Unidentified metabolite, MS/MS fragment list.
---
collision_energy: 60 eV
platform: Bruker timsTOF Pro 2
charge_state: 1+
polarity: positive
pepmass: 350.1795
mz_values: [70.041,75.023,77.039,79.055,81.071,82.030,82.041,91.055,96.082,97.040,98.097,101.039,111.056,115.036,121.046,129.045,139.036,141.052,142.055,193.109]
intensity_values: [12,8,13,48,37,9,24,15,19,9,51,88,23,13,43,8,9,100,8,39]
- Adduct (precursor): [M+H]+
- Monoisotopic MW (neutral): 349.1714
- Assign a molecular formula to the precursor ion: C17H22F2N5O+
- Assign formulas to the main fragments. 193.109 C9H13N4O+; 141.052 C8H7F2+; 98.097 C6H12N+
- What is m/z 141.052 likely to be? C8H7F2+
- m/z 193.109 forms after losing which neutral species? C8H9F2N
- Characteristic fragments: 91.055 = benzyl/tropylium
- Formula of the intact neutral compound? C17H21F2N5O
- Unsaturation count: 9
- Functional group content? urea; benzene ring; piperidine; aryl fluoride
- Report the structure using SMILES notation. CC(NC(=O)N1CCCC(Cn2ccnn2)C1)c1cccc(F)c1F
